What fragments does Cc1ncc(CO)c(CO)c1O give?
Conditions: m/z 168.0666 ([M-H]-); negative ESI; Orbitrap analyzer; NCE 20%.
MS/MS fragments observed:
large: [122.060 [C7H8NO-] 150.055 [C8H8NO2-]]
medium: [108.045 [C6H6NO-] 138.055 [C7H8NO2-] 166.050 168.066 [C8H10NO3-]]
small: [121.053 [C7H7NO-] 135.032 [C7H5NO2-]]
